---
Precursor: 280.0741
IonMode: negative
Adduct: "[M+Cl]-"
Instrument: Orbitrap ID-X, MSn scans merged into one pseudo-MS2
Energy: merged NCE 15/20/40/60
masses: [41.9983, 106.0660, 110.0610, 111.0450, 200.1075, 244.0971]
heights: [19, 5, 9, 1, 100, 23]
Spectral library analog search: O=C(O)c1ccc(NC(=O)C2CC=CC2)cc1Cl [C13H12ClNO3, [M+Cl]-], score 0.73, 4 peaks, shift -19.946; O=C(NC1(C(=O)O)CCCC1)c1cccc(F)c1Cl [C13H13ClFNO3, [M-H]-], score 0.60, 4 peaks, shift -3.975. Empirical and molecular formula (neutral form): C14H15NO3. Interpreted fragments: 244.0971 C14H14NO3-; 200.1075 C13H14NO-; 110.0610 C6H8NO-; 106.0660 C7H8N-; 41.9983 CNO-. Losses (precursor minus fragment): ClH (hydrogen chloride) to 244.0971. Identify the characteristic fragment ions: 41.9983 = cyanate. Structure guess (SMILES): Cc1ccc(NC(=O)C2CC=CC2)cc1C(=O)O.
